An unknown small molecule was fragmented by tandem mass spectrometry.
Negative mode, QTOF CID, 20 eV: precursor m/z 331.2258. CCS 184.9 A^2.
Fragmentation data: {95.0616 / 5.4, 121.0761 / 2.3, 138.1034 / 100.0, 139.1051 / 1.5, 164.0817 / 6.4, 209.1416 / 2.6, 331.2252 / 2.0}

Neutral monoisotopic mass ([M-H]-): 331.2258 + 1.0073 = 332.2331 Da
Taking C17H28N6O from the 15 candidates at 10 ppm (+1.9 ppm error, RDBE 7).
Can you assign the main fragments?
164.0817 C8H10N3O-, loss of C9H17N3
138.1034 C7H12N3-, loss of C10H15N3O
95.0616 C5H7N2-, loss of C12H20N4O
Product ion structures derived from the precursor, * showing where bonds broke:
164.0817 *C(=O)NC(C)Cc1cc(C)[nH]n1
138.1034 *NC(C)Cc1cc(C)[nH]n1
95.0616 *Cc1cc(C)[nH]n1
Formula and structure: C17H28N6O; CCc1nn(C)c(CC)c1CNC(=O)NC(C)Cc1cc(C)[nH]n1
